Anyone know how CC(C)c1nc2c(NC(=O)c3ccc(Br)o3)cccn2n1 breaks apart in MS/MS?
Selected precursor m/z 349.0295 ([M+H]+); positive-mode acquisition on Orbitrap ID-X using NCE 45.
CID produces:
intense (above 30% of base peak): [172.9234 [C5H2BrO2+] / 261.9614 / 331.0192 [C14H12BrN4O+]]
moderate (5-30%): [203.0929 [C10H11N4O+] / 233.9665 / 349.0295 [C14H14BrN4O2+]]
faint (below 5%): [183.0429 / 237.0775 [C13H9N4O+] / 288.9726 [C11H6BrN4O+]]
